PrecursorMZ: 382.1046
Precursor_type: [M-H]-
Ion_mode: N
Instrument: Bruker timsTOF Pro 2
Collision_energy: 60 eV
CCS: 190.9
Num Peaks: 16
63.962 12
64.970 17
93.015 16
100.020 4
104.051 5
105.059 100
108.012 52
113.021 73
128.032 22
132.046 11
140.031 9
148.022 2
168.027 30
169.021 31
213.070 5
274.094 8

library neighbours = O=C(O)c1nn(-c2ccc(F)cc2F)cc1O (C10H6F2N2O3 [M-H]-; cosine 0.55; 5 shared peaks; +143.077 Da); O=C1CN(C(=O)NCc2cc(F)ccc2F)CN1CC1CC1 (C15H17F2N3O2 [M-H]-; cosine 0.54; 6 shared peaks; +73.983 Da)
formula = C17H19F2N3O3S
fragments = 113.021 C6H3F2-; 108.012 C2H6NO2S-; 105.059 C7H7N-
groups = amide; aniline nitrogen; sulfonamide; benzene ring; aryl fluoride
smiles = Cc1ccc(NC(=O)CNc2cc(F)cc(F)c2)cc1S(=O)(=O)N(C)C
